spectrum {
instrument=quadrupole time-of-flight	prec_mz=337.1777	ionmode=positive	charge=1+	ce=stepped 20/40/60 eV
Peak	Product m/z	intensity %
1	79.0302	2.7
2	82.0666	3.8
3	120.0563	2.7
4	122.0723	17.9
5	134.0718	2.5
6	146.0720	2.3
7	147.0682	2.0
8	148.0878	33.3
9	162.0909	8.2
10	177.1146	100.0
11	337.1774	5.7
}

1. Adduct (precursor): [M+H]+
2. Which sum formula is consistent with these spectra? C18H20N6O
3. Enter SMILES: c1ccc(-c2noc(CCN3CCN(c4cnccn4)CC3)n2)cc1
4. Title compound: 2-{4-[2-(3-phenyl-1,2,4-oxadiazol-5-yl)ethyl]piperazin-1-yl}pyrazine
